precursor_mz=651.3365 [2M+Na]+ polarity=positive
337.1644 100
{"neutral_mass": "314.1743", "formula": "C17H22N4O2", "fragments": "337.1644 C17H22N4NaO2+", "instrument": "Bruker timsTOF Pro 2", "collision_energy": "20 eV", "ccs": "253.6"}
